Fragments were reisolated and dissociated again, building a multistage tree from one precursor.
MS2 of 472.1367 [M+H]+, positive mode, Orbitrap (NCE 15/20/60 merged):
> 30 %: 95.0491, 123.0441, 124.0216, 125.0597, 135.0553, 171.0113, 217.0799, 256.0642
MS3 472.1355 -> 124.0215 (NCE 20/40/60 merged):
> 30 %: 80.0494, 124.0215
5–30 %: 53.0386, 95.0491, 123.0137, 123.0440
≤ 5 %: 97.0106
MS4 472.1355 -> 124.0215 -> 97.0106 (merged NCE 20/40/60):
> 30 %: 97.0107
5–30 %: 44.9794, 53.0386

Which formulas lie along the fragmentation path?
C23H26N3O4S2+ -(C17H20N2O4S)-> C6H6NS+ -(CHN)-> C5H5S+
1. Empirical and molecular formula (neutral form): C23H25N3O4S2
2. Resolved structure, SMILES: c1cc(S(=O)(=O)NCCCC(=O)Nc2ccc(Sc3ccc(N)cc3)cc2)ccc1OC
3. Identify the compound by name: BI-6C9
